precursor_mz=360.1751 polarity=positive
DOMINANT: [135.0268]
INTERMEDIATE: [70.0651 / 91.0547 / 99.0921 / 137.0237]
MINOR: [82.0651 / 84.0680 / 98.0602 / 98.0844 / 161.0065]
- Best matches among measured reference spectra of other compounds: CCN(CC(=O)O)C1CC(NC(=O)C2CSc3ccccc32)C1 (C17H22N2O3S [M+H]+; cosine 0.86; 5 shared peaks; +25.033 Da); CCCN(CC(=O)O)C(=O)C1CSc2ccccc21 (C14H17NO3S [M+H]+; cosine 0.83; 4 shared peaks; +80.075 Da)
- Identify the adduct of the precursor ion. [M+H]+
- Which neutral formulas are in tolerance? C19H25N3O2S (+3.0 ppm), C13H28Cl2FN5O (+6.5 ppm), C14H23F2N7S (-7.1 ppm), C13H30ClN3O4S (+9.1 ppm); 64 CHNOPSFCl formulas within 10 ppm
- Candidate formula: C19H25N3O2S
- Top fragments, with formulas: 135.0268 C8H7S+, 99.0921 C5H11N2+, 91.0547 C7H7+, 70.0651 C4H8N+
- Any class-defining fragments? 91.0547 = benzyl/tropylium; 70.0651 = pyrrolinium (proline/pyrrolidine immonium)
- Substructures: amide, tertiary amine, thioether, benzene ring, piperazine, pyrrolidine
- Elucidated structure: O=C(CN1CCN(C(=O)C2Cc3ccccc3S2)CC1)N1CCCC1
- Instrument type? Bruker timsTOF Pro 2
- CE: 60 eV
- Collision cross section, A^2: 194.6
